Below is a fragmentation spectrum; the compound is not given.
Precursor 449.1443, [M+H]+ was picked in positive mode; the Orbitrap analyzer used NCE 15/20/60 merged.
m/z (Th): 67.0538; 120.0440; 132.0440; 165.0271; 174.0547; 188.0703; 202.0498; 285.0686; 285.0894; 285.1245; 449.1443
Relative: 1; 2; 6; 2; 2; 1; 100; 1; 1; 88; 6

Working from [M+H]+: M = 449.1443 - 1.0073 = 448.1370 Da.
Of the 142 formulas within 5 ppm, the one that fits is C21H19F3N4O4 (+2.6 ppm, RDBE 13).
With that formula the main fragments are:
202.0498 C11H8NO3+, loss of C10H12F3N3O
132.0440 C8H6NO+, loss of C13H14F3N3O3
Substructures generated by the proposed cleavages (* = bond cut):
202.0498 *C(=O)c1ccc(N2C(=O)CCC2=O)cc1
In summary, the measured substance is C1(=O)CCC(=O)N1c1ccc(C(=O)N2CCC(Oc3nccc(C(F)(F)F)n3)CC2)cc1, of composition C21H19F3N4O4.
